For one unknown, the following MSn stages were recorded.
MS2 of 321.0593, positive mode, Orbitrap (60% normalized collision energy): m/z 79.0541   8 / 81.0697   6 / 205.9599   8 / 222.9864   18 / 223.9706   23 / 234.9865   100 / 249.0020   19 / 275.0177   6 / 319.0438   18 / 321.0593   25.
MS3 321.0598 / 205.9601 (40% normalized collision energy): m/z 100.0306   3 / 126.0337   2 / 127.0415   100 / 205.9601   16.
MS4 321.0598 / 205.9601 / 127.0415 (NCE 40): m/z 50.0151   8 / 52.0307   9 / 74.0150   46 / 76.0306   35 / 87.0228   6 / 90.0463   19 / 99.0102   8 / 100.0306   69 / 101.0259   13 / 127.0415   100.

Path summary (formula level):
C15H18BrN2O+, minus C6H13NO gives C9H5BrN+, minus Br gives C9H5N+
ADDUCT: [M+H]+
FORMULA: C15H17BrN2O
SMILES: OCC1CCN(c2ccc3ccc(Br)cc3n2)CC1
